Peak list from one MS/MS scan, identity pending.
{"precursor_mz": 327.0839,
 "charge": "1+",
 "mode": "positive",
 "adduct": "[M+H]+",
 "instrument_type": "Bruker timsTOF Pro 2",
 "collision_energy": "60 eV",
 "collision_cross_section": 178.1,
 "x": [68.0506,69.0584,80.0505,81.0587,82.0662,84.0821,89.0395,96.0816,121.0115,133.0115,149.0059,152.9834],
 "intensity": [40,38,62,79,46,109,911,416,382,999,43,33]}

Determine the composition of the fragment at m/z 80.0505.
C5H6N+
What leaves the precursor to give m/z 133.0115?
C6H14N2O3S
What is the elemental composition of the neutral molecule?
C14H18N2O3S2
What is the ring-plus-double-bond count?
7
Assigned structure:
CN1CCC(O)(CNS(=O)(=O)c2cc3ccccc3s2)C1
